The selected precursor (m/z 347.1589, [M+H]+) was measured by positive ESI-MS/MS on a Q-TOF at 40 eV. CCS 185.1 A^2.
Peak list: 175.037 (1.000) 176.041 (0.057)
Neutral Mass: 346.1504
Formula: C16H21F3N2O3
Fragments: 175.037 C8H6F3O+
Smiles: CC(=O)NCCC(=O)NCc1ccc(OC(C)C)cc1C(F)(F)F
Name: 3-acetamido-N-{[4-(propan-2-yloxy)-2-(trifluoromethyl)phenyl]methyl}propanamide
